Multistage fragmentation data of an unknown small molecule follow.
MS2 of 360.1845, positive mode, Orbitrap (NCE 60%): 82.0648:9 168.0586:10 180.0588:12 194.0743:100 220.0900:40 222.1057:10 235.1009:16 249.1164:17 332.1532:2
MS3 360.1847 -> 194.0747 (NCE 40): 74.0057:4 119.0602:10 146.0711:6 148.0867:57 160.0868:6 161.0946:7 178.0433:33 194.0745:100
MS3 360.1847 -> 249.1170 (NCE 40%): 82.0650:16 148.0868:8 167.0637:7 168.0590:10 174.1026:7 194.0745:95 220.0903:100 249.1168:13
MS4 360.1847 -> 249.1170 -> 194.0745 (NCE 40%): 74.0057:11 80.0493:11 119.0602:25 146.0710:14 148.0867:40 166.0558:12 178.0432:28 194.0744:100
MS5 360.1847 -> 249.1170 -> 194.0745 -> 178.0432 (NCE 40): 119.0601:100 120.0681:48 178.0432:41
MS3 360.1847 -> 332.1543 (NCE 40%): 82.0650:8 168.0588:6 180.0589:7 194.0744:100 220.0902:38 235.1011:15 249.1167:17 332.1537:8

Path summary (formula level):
C18H26N5OS+ -(C9H14N2O)-> C9H12N3S+
C18H26N5OS+ -(C6H9NO)-> C12H17N4S+ -(C3H5N)-> C9H12N3S+ -(CH4)-> C8H8N3S+
C18H26N5OS+ -(C2H4)-> C16H22N5OS+
{"adduct": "[M+H]+", "formula": "C18H25N5OS", "smiles": "CSc1nc(C2CCC2)cc(N2CCN(Cc3cc(C)on3)CC2)n1"}
